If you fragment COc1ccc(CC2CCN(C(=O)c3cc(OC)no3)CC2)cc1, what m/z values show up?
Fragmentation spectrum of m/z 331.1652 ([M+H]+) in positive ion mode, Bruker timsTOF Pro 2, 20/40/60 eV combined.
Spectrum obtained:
strong (>30%): 121.066 [C8H9O+] 331.166 [C18H23N2O4+]
medium (5-30%): 77.039 [C6H5+] 91.055 [C7H7+] 126.019 [C5H4NO3+] 147.081 [C10H11O+]
weak (<5%): 161.096 [C11H13O+] 232.135 [C14H18NO2+]
